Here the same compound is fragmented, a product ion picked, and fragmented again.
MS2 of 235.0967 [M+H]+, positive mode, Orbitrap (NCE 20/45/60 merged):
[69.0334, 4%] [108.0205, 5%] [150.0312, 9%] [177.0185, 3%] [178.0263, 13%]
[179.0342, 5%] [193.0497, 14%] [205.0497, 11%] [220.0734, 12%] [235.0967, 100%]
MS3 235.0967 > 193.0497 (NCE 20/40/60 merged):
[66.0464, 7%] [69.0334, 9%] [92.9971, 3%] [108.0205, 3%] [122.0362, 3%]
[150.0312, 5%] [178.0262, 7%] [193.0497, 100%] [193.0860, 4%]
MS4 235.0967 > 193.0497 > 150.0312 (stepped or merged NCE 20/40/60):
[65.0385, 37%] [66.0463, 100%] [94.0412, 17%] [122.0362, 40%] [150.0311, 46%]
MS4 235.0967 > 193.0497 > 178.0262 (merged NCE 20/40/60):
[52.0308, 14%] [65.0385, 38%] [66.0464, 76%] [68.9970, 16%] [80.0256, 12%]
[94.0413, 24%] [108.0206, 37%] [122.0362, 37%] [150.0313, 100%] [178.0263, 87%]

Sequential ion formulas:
C13H15O4+ -(C3H6)-> C10H9O4+ -(C2H3O)-> C8H6O3+
C13H15O4+ -(C3H6)-> C10H9O4+ -(CH3)-> C9H6O4+
- Which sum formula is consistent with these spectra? C13H14O4
- So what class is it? Organoheterocyclic compounds > Benzopyrans > 1-benzopyrans
- Best-matching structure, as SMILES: COc1cc2c(c3c1C(=O)CC(C)O3)CCO2
- Give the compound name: Antibiotic LL-D253gamma
